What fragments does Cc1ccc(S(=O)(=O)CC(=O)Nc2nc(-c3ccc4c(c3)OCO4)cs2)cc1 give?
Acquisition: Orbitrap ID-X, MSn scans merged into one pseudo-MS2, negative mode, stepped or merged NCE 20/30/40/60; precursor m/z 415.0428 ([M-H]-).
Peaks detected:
415.0422:5[C19H15N2O5S2-] 219.0231:4[C10H7N2O2S-] 195.0121:28[C9H7O3S-] 177.0015:2[C9H5O2S-] 169.0325:35[C8H9O2S-] 103.9574:5[C2O3S-] 78.9858:79[CH3O2S-] 63.9623:100[O2S-] 60.9753:7[CHOS-] 59.9674:6[COS-]
